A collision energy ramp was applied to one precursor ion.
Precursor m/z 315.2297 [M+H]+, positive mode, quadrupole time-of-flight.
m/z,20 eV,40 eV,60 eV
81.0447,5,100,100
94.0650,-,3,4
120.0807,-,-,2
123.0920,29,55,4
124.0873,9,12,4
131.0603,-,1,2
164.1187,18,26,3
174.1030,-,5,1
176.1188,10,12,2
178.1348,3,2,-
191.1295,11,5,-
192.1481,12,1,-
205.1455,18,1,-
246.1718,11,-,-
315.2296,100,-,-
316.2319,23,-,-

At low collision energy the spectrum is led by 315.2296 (C17H27N6+); at high energy, 81.0447 (C4H5N2+) takes over.
What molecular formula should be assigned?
C17H26N6
What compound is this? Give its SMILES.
CC(C)n1nccc1CN1CCCC1c1ccc(N(C)C)nn1
